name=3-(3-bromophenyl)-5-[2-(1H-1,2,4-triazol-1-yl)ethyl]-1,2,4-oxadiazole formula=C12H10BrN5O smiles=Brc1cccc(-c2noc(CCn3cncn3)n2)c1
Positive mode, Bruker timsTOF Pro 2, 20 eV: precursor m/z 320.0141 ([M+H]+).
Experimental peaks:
INTENSE (30-100%):
250.982 320.015
MODERATE (5-30%):
124.051 208.972 222.951
FAINT (0-5%):
70.041
Ion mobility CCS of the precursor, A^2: 169.3
